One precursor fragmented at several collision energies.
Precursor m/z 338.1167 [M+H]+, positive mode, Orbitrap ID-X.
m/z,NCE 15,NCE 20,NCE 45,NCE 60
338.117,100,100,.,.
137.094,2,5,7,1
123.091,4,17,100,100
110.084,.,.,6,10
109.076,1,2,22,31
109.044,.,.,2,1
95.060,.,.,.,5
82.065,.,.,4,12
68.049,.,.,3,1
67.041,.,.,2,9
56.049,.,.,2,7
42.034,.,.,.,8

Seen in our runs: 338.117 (C15H20N3O4S+) tops the low-energy scan, 123.091 (C7H11N2+) tops the high-energy scan.
1. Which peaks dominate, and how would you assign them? 123.091 C7H11N2+, 110.084 C6H10N2+, 109.076 C6H9N2+
2. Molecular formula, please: C15H19N3O4S
3. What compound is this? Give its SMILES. COC(=O)c1ccc(S(=O)(=O)NCCc2cc(C)n(C)n2)cc1
